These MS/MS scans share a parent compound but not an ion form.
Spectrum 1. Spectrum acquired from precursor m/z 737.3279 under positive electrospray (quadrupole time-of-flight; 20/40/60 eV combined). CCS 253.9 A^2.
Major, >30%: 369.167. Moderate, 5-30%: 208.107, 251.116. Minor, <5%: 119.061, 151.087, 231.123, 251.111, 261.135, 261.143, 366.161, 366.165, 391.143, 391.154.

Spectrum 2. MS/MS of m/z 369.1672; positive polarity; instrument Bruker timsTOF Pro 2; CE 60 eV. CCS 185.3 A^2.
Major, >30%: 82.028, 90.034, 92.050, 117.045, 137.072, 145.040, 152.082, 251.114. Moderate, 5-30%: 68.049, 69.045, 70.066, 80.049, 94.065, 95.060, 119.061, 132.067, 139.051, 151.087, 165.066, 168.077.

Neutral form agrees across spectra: 368.1603 from 737.3279 as [2M+H]+, 368.1599 from 369.1672 as [M+H]+.
Assigned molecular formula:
C18H20N6O3
Main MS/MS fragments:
from the [2M+H]+ precursor, 369.167 C18H21N6O3+; 208.107 C10H14N3O2+
What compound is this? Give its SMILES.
Cn1c(N2CCC(NC(=O)c3ncc4ccccn34)C2)cc(=O)n(C)c1=O
